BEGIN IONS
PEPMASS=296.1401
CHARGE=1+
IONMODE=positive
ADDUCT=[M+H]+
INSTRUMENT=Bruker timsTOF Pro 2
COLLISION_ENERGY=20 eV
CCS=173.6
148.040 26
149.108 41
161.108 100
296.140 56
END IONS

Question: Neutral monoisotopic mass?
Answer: 295.1321
Question: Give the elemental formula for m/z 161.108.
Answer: C10H13N2+
Question: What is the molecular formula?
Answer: C17H17N3O2
Question: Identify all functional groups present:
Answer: phenol, tertiary amine, benzene ring, pyridine, pyrrolidine
Question: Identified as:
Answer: 2-{[3-(pyridin-3-yl)pyrrolidin-1-yl]methyl}-1,3-benzoxazol-6-ol
Question: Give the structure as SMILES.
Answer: Oc1ccc2nc(CN3CCC(c4cccnc4)C3)oc2c1
